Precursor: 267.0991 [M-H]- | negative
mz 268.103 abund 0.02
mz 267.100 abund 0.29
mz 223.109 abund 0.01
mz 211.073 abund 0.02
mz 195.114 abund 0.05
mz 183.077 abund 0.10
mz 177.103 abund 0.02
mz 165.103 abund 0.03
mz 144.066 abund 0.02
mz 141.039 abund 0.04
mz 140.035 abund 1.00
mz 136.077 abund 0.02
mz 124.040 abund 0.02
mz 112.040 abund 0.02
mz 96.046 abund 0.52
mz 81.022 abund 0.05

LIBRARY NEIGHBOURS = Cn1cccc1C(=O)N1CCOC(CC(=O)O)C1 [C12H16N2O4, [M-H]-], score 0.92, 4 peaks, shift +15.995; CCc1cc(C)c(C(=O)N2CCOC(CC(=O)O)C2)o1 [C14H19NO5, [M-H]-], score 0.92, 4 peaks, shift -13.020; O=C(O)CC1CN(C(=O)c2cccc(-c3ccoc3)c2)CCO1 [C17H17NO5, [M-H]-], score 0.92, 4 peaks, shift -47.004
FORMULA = C12H16N2O5
GROUPS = carboxylic acid, amide, morpholine
SMILES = CCc1ocnc1C(=O)N1CCOC(CC(=O)O)C1
INSTRUMENT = Bruker timsTOF Pro 2
COLLISION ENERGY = 20/40/60 eV combined
CCS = 161.5
